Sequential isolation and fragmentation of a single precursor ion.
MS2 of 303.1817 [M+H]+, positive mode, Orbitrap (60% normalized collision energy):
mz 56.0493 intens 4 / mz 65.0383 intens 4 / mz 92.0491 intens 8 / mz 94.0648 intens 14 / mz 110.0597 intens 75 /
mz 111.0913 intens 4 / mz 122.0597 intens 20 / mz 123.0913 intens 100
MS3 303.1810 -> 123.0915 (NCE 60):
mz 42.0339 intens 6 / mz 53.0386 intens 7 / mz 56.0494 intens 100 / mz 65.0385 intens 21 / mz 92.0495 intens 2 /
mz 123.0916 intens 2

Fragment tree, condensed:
C16H23N4O2+ -(C9H12N2O2)-> C7H11N2+
FORMULA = C16H22N4O2
SMILES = COc1ncccc1CNC(=O)CCc1c(C)nn(C)c1C
NAME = N-[(2-METHOXYPYRIDIN-3-YL)METHYL]-3-(1,3,5-TRIMETHYL-1H-PYRAZOL-4-YL)PROPANAMIDE
